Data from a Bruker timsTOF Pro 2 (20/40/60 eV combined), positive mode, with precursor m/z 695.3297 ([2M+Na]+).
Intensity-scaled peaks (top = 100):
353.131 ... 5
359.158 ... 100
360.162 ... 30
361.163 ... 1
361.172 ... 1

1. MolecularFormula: C18H20N6O
2. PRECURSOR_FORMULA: C36H40N12NaO2+
3. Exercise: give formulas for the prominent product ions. 359.158 C18H20N6NaO+
